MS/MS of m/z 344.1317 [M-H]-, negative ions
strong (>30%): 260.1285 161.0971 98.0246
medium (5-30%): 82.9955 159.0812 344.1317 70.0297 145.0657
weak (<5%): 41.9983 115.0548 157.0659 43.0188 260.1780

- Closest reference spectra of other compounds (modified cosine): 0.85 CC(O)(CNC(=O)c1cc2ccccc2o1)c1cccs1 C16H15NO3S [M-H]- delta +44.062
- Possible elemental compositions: C10H23N3O10 (+1.8 ppm), C19H23NO3S (-2.6 ppm), C12H23N7OS2 (-4.6 ppm); 31 CHNOPSFCl formulas within 5 ppm
- Formula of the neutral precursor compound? C19H23NO3S
- Are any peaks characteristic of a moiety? 41.9983 = cyanate
- What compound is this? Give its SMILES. CC(O)(CNC(=O)C1(c2ccccc2)CCOCC1)c1cccs1
- Which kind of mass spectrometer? Orbitrap ID-X, MSn scans merged into one pseudo-MS2
- Which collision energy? NCE 20/30/40/60 merged
